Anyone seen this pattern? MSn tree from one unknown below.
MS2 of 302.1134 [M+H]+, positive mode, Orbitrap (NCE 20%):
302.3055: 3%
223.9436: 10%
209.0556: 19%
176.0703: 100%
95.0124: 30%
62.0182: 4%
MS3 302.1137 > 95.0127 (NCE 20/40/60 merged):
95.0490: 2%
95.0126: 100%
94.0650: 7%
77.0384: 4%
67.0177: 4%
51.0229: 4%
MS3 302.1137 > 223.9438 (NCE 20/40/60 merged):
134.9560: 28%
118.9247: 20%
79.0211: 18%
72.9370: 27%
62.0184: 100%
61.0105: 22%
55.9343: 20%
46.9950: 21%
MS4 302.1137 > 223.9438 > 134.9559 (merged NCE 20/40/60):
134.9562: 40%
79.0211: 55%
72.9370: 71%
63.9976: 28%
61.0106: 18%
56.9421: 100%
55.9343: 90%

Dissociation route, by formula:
C15H16N3O4+ -(C10H13N3O2)-> C5H3O2+
formula: C15H15N3O4
smiles: C(=O)(NNC(=O)CCC(=O)Nc1ccccc1)c1ccco1
